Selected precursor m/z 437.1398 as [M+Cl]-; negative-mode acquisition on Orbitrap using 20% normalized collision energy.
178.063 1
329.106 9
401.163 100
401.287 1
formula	C20H23FN4O4
fragments	401.163 C20H22FN4O4-, 329.106 C16H14FN4O3-
smiles	COCCCn1c(C(=O)Nc2ccc(C)c(F)c2)cc2c(=O)n(C)c(=O)n(C)c21
